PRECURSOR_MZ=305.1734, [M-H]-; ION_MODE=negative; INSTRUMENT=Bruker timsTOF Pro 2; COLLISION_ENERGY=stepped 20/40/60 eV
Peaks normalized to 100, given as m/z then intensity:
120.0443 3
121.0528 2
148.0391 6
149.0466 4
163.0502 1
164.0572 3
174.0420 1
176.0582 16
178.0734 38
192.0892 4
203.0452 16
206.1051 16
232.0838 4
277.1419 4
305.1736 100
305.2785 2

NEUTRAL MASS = 306.1804
FORMULA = C14H22N6O2
FRAGMENTS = 277.1419 C12H17N6O2-; 232.0838 C10H10N5O2-; 206.1051 C9H12N5O-; 203.0452 C8H5N5O2-; 192.0892 C8H10N5O-; 178.0734 C7H8N5O-; 176.0582 C7H6N5O-; 149.0466 C6H5N4O-
SMILES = CCN(CC(=O)NC(C)(C)C)c1nc2c(cnn2C)c(=O)[nH]1
